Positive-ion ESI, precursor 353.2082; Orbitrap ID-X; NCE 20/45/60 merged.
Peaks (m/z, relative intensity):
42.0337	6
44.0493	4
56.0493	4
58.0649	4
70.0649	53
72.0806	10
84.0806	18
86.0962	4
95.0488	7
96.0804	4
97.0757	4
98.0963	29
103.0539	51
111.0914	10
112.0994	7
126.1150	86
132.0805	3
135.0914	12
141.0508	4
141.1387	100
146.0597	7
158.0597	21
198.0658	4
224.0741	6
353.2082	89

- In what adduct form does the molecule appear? [M+H]+
- MONOISOTOPIC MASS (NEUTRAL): 352.2012
- Molecular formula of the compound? C19H24N6O
- Which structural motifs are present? tertiary amine, benzene ring, piperazine, pyrazole, pyrimidine
- Annotation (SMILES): CCN1CCN(Cc2nc3c(cnn3-c3ccccc3)c(=O)[nH]2)CC1C
